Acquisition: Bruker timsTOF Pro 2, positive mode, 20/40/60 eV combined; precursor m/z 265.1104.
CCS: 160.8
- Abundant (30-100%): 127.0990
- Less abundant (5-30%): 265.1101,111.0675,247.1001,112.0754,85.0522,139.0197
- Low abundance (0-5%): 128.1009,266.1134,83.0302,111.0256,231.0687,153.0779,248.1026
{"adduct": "[M+H]+", "formula": "C12H13FN4O2", "smiles": "CC(C)c1nnc(NC(=O)c2cc(F)ccc2O)[nH]1"}
